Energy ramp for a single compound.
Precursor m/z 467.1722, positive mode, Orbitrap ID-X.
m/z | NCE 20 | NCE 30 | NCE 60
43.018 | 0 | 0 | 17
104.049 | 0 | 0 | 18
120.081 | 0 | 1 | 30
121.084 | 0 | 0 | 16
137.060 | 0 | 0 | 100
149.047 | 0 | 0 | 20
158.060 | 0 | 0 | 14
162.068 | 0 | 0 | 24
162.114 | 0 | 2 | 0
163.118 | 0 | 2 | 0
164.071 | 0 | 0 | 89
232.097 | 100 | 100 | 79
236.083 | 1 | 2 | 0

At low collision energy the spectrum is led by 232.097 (C13H14NO3+); at high energy, 137.060 (C8H9O2+) takes over.
1. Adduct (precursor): [M+H]+
2. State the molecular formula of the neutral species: C24H23FN4O5
3. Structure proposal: COc1cccc(-c2nc(COC(=O)c3nnn(-c4ccc(C)c(F)c4)c3C)c(C)o2)c1OC
